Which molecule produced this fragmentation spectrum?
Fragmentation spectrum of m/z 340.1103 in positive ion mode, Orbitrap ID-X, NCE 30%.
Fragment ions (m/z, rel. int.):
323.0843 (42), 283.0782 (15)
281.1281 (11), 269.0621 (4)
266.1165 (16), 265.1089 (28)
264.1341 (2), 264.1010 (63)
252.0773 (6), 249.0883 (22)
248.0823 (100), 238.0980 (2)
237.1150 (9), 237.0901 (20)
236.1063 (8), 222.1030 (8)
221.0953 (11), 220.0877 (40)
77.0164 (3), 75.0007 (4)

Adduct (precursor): [M+H]+
Chemical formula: C18H17N3O2S
Output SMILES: COc1cc2c(-c3ccccc3)c(C)oc2cc1C=NNC(N)=S
